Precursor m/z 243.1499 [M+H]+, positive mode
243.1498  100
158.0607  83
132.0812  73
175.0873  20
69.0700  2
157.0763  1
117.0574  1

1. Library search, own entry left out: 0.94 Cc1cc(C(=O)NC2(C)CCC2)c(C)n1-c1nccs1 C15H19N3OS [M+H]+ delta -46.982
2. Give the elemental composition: C15H18N2O
3. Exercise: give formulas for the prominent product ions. 175.0873 C10H11N2O+; 158.0607 C10H8NO+; 132.0812 C9H10N+
4. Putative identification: N-cyclopentyl-1-methyl-1H-indole-3-carboxamide
5. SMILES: Cn1cc(C(=O)NC2CCCC2)c2ccccc21
6. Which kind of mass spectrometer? Bruker timsTOF Pro 2
7. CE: 20 eV
8. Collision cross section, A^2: 158.2
